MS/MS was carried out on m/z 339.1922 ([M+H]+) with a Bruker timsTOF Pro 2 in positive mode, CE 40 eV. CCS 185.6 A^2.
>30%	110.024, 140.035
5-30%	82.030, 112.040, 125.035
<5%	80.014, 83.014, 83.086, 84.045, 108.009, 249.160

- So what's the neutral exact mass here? 338.1842
- Formula, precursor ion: C17H27N2O5+
- Which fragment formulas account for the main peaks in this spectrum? 140.035 C6H6NO3+; 125.035 C5H5N2O2+; 112.040 C5H6NO2+; 110.024 C5H4NO2+; 82.030 C4H4NO+
- Calculated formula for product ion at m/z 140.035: C6H6NO3+
- what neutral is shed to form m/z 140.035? C11H21NO2
- Neutral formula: C17H26N2O5
- Hydrogen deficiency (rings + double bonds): 6
- Identify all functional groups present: ester; amide; methoxy
- Translate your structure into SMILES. COC(=O)c1ncoc1COCC(=O)NCC1(C)CCCCCC1
